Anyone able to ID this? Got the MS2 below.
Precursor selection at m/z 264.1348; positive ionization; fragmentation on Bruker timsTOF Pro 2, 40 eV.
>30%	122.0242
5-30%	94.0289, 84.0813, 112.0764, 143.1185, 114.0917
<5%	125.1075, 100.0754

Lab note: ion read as [M+H]+, so M = 264.1348 - 1.0073 = 263.1275 Da.
Entry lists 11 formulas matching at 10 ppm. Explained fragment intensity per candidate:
C13H17N3O3 +2.0 ppm, 99%
C10H18FN3O4 -2.3 ppm, 28%
C8H18ClN7O +5.3 ppm, 28%
C7H18N7O2P +5.9 ppm, 38%
Chosen: C13H17N3O3. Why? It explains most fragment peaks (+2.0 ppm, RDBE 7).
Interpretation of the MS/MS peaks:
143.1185 C7H15N2O+, loss of C6H3NO2
125.1075 C7H13N2+, loss of C6H5NO3
122.0242 C6H4NO2+, loss of C7H14N2O
114.0917 C6H12NO+, loss of C7H6N2O2
112.0764 C6H10NO+, loss of C7H8N2O2
94.0289 C5H4NO+, loss of C8H14N2O2
84.0813 C5H10N+, loss of C8H8N2O3; tetrahydropyridinium (piperidine type)
Cleaved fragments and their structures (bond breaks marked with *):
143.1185 *N1CCCC(C(=O)NC)C1
122.0242 *C(=O)c1ccc(O)nc1
94.0289 *c1ccc(O)nc1
84.0813 *C1CCCN(*)C1
Output: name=1-(6-hydroxypyridine-3-carbonyl)-N-methylpiperidine-3-carboxamide; formula=C13H17N3O3; smiles=CNC(=O)C1CCCN(C(=O)c2ccc(O)nc2)C1
